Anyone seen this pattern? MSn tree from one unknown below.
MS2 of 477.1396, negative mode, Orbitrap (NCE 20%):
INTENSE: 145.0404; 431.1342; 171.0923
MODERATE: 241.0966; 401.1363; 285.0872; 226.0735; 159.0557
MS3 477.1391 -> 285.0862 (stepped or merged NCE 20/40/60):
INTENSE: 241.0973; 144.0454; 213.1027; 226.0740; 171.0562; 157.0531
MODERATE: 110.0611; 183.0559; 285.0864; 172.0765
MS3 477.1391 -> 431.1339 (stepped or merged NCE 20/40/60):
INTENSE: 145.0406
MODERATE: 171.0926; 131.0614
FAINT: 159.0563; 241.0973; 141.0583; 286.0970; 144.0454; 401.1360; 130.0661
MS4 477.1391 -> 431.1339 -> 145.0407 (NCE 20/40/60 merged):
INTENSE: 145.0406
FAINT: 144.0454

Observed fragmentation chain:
C24H21N4O7- -(C9H8N2O3)-> C15H13N2O4-
C24H21N4O7- -(CH2O2)-> C23H19N4O5- -(C15H14N2O4)-> C8H5N2O-
- Name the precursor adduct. [M+HCOO]-
- Formula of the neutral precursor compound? C23H20N4O5
- Name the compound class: Carboxylic acids and derivatives / Amino acids, peptides, and analogues
- Natural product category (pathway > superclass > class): Alkaloids > Anthranilic acid alkaloids
- Identify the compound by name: Tryptoquivaline G
- Tentative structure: c12ccccc1ncn(C1CC3(OC1=O)c1ccccc1N1C(=O)C(C)(C)N(O)C13)c2=O
- Which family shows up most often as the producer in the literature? Trichocomaceae
